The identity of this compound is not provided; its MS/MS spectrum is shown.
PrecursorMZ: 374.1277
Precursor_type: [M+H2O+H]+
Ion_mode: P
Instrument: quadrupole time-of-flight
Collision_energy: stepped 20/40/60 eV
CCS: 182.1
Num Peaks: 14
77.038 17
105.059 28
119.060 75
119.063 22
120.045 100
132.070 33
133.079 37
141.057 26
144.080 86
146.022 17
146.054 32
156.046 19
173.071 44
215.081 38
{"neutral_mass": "355.1088", "fragments": "141.057 C10H7N+; 120.045 C7H6NO+; 105.059 C7H7N+; 77.038 C6H5+", "formula": "C19H18ClN3O2", "smiles": "COCc1cccc(NC(=O)c2n[nH]c(-c3ccc(Cl)cc3)c2C)c1", "name": "5-(4-chlorophenyl)-N-[3-(methoxymethyl)phenyl]-4-methyl-1H-pyrazole-3-carboxamide"}
